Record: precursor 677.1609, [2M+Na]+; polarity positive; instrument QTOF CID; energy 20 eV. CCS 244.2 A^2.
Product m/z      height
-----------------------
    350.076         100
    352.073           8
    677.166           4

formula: C11H16F3N3O3S
precursor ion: C22H32F6N6NaO6S2+
rdbe: 4
